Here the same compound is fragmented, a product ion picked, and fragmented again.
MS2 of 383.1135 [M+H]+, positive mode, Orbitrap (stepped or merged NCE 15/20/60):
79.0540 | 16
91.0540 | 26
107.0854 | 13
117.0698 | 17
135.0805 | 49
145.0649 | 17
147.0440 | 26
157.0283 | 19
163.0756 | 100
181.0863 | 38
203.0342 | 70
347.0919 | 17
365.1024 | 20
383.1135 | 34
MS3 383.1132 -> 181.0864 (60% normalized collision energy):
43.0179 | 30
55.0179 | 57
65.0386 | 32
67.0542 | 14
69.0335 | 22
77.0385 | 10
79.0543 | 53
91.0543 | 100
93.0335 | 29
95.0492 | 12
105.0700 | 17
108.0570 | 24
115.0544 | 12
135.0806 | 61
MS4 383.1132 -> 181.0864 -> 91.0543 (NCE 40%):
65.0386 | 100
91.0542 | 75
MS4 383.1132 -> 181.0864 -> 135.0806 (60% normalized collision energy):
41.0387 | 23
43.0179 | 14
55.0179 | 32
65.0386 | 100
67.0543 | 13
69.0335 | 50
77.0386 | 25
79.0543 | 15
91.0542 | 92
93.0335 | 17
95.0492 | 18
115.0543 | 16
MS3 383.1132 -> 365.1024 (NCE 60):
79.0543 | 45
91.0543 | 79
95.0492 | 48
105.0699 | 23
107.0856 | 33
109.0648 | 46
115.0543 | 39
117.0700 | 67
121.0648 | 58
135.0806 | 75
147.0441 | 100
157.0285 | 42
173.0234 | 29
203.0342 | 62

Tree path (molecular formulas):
C21H19O7+ -(C11H6O4)-> C10H13O3+ -(C3H6O3)-> C7H7+
C21H19O7+ -(C11H6O4)-> C10H13O3+ -(CH2O2)-> C9H11O+
C21H19O7+ -(H2O)-> C21H17O6+
{"formula": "C21H18O7", "name": "2',3'-Epoxyindicolactone", "smiles": "CC1=CC(CC2(C)OC2COc2c3occc3cc3ccc(=O)oc23)OC1=O"}
